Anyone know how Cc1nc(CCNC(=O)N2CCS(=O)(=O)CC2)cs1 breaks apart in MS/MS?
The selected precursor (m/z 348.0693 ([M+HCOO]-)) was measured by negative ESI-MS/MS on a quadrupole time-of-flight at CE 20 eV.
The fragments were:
productMz: 302.063 intensity: 1.00
productMz: 210.071 intensity: 0.09
productMz: 167.027 intensity: 0.04
productMz: 134.028 intensity: 0.68
Collision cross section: 175.2
